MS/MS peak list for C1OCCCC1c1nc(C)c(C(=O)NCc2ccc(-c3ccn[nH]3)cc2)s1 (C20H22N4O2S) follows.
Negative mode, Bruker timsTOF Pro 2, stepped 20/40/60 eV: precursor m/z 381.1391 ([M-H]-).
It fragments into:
- 70.9970 | 22
- 143.0613 | 10
- 182.0645 | 25
- 198.0670 | 100
- 381.1391 | 37
CCS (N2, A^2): 207.2
